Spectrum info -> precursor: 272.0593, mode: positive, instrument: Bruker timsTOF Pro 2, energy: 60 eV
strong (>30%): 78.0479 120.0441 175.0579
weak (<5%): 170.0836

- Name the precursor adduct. [M+H]+
- Provide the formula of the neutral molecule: C11H13NO5S
- Neutral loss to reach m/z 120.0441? C4H8O4S
- Elucidated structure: CC(C(=O)Nc1cccc(C(=O)O)c1)S(C)(=O)=O
